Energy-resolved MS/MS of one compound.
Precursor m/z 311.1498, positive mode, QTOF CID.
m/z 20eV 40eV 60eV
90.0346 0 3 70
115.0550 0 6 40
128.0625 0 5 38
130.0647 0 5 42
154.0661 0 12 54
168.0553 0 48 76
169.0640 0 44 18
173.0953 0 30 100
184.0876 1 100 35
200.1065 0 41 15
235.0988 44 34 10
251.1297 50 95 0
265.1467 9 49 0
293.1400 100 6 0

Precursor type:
[M+H]+
Write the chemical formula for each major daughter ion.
293.1400 C17H17N4O+, 265.1467 C16H17N4+, 251.1297 C15H15N4+, 235.0988 C14H11N4+, 184.0876 C11H10N3+, 169.0640 C12H9O+, 168.0553 C10H6N3+, 154.0661 C11H8N+
Suggest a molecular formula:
C17H18N4O2
2D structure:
OCc1ccc(CNc2cccc(-c3nc(C4CC4)n[nH]3)c2)o1
Identified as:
[5-({[3-(3-cyclopropyl-1H-1,2,4-triazol-5-yl)phenyl]amino}methyl)furan-2-yl]methanol
